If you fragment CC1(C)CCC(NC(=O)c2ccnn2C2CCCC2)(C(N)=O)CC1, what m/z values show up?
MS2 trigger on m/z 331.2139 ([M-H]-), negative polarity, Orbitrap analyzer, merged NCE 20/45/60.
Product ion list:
msms = {
    331.2132: 100,
    195.1132: 42,
    41.9981: 28,
    67.0297: 25,
    245.1401: 4,
    108.0814: 2
}
